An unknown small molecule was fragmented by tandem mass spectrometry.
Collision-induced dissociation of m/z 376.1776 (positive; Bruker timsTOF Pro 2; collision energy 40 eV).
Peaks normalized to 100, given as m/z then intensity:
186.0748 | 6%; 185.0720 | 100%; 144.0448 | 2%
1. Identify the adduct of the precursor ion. [M+H]+
2. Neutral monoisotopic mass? 375.1695
3. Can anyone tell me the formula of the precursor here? C21H22N5O2+
4. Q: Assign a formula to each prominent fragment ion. 185.0720 C11H9N2O+
5. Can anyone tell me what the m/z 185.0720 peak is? C11H9N2O+
6. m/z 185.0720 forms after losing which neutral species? C10H13N3O
7. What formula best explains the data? C21H21N5O2
8. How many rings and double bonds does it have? 14
9. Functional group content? amide; benzene ring; pyridine; piperazine; pyrazole
10. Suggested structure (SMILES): O=C(c1cn(C)nc1-c1ccccc1)N1CCN(C(=O)c2ccccn2)CC1
